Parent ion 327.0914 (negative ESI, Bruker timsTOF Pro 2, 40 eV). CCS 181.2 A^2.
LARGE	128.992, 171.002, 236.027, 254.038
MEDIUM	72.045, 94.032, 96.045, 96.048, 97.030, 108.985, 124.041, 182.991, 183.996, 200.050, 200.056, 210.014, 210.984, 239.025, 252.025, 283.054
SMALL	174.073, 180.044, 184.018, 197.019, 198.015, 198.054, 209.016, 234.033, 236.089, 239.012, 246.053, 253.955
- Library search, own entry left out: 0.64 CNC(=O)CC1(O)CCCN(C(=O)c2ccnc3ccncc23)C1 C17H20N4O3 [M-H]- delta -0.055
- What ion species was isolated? [M-H]-
- Exact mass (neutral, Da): 328.0990
- Formulas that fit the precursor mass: C15H18ClFN2O3 (-1.0 ppm), C9H18F5N2O3P (+3.5 ppm), C13H19F3O4S (+9.3 ppm); 72 CHNOPSFCl formulas within 10 ppm
- Formula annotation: C15H18ClFN2O3
- Annotated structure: C1CN(C(=O)c2ccc(Cl)c(F)c2)CC(O)(CC(=O)NC)C1
